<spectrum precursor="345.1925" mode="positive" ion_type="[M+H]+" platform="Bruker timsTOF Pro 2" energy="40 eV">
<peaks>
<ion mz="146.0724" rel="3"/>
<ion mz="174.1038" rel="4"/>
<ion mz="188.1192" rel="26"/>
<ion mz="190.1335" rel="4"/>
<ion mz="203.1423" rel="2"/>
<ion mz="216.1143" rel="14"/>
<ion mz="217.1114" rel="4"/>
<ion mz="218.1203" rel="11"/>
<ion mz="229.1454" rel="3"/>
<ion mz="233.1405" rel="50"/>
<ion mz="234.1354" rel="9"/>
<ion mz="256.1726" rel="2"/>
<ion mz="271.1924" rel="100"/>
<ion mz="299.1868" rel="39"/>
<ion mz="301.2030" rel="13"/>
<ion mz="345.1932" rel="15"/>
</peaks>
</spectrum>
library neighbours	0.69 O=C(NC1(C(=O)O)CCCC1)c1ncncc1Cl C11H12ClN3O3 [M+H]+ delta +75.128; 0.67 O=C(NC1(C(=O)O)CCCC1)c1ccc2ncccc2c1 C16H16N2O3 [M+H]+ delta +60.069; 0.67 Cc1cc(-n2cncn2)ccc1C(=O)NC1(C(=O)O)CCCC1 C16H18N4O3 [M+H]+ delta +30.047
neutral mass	344.1848
formula	C18H24N4O3
fragments	299.1868 C17H23N4O+; 271.1924 C16H23N4+; 233.1405 C12H17N4O+; 216.1143 C12H14N3O+; 188.1192 C11H14N3+
smiles	Cc1nn(C)c2nc(C(C)C)cc(C(=O)NC3(C(=O)O)CCCC3)c12
name	1-[1,3-dimethyl-6-(propan-2-yl)-1H-pyrazolo[3,4-b]pyridine-4-amido]cyclopentane-1-carboxylic acid
